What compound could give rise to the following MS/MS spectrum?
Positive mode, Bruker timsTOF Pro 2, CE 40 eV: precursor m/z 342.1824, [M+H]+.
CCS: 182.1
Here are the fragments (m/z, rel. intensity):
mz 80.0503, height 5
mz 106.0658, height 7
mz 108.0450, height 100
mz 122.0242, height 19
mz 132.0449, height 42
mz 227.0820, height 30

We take [M+H]+, so the intact neutral weighs 342.1824 - 1.0073 = 341.1751 Da.
My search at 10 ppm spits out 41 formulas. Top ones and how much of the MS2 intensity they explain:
C19H23N3O3 +3.5 ppm, 100%
C14H24ClN7O +6.0 ppm, 100%
C13H24N7O2P +6.5 ppm, 100%
Candidate C19H23N3O3 preferred (+3.5 ppm, RDBE 10); candidates such as C14H24ClN7O achieve the same coverage only with more heteroatom kinds.
Product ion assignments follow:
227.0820 C13H11N2O2+, loss of C6H13NO
132.0449 C8H6NO+, loss of C11H18N2O2
122.0242 C6H4NO2+, loss of C13H20N2O
108.0450 C6H6NO+, loss of C13H18N2O2
106.0658 C7H8N+, loss of C12H16N2O3
Candidate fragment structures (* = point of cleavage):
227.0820 *Cc1ccccc1NC(=O)c1cccnc1O
132.0449 *Cc1ccccc1NC(*)=O
122.0242 *C(=O)c1cccnc1O
108.0450 *C(=O)c1cccnc1*
With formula C19H23N3O3, the structure that explains the spectrum is N(C(=O)c1cccnc1O)c1ccccc1CN1CC(C)OC(C)C1.
